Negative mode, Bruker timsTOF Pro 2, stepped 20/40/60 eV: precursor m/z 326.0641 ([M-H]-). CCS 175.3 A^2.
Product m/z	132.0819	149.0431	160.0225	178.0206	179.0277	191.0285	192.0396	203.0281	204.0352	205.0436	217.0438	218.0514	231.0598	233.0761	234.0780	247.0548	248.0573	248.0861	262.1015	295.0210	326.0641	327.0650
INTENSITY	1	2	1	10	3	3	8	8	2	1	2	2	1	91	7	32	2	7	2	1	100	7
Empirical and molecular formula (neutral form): C13H17N3O3S2. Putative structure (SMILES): CNS(=O)(=O)Cc1nc2sc3c(c2c(=O)[nH]1)CCCCC3. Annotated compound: N-methyl-1-{3-oxo-8-thia-4,6-diazatricyclo[7.5.0.0,2,7]tetradeca-1(9),2(7),5-trien-5-yl}methanesulfonamide.
